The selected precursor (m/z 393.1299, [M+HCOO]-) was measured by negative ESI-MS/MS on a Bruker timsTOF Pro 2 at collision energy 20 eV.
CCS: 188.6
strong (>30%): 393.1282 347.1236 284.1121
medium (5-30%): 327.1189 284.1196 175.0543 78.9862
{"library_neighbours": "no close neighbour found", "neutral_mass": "348.1319", "candidate_formulas": "C15H22F2N2O3S (-0.6 ppm), C12H22Cl2N8 (-7.9 ppm), C12H26FO8P (-9.3 ppm); 84 CHNOPSFCl formulas within 10 ppm", "formula": "C15H22F2N2O3S", "smiles": "CCC(NC(=O)NC(C)CCS(C)(=O)=O)c1ccc(F)cc1F"}
